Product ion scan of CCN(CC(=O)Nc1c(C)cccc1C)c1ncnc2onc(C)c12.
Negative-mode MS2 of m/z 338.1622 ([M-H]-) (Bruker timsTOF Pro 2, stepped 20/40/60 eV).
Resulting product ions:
Big peaks (above 30% of base peak): 311.151, 338.162 [C18H20N5O2-]
Mid-size peaks (5-30%): 119.048 [C8H7O-], 148.087, 150.067, 161.047 [C7H5N4O-], 164.083, 191.094 [C9H11N4O-]
Small peaks (below 5%): 120.082 [C8H10N-], 122.036 [C5H4N3O-], 146.036 [C7H4N3O-], 147.044, 149.046 [C6H5N4O-], 162.054, 177.079 [C8H9N4O-], 310.131 [C16H16N5O2-]
Ion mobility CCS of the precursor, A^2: 191.4
